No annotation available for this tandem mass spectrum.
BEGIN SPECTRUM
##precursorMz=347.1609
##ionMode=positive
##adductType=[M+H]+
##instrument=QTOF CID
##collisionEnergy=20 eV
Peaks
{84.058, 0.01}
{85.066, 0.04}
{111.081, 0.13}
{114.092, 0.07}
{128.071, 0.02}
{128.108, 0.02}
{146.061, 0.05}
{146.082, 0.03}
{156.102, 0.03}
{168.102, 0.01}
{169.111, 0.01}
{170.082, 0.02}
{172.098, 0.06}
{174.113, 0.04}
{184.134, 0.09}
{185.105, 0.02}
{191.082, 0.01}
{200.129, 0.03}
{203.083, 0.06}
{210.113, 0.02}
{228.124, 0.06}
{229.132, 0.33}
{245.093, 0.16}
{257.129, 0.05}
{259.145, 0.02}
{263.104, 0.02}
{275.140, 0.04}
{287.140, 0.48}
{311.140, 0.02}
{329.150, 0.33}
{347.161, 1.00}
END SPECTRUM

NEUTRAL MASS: 346.1529
PRECURSOR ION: C18H23N2O5+
FRAGMENTS: 329.150 C18H21N2O4+, 287.140 C16H19N2O3+, 245.093 C13H13N2O3+
NEUTRAL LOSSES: H2O (water) to 329.150; C2H4O2 (acetic acid) to 287.140
FORMULA: C18H22N2O5
RDBE: 9
GROUPS: carboxylic acid; amide; nitrile; benzene ring
SMILES: C1CCOC1CN(CCC(=O)O)C(=O)C(C)Oc1ccccc1C#N
NAME: 3-[2-(2-cyanophenoxy)-N-[(oxolan-2-yl)methyl]propanamido]propanoic acid
